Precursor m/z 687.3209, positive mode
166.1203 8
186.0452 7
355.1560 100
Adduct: [2M+Na]+
Neutral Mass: 332.1660
Formula: C14H22F2N4O3
Precursor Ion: C28H44F4N8NaO6+
Fragments: 186.0452 C5H7F2N3NaO+; 166.1203 C8H17NNaO+
Groups: alcohol; urea; pyrazole
Smiles: Cn1nc(NC(=O)NCC2(O)CCCCCC2)cc1OC(F)F
Name: 3-[5-(difluoromethoxy)-1-methyl-1H-pyrazol-3-yl]-1-[(1-hydroxycycloheptyl)methyl]urea
Instrument: Bruker timsTOF Pro 2
Collision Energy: 60 eV
Ccs: 268.6
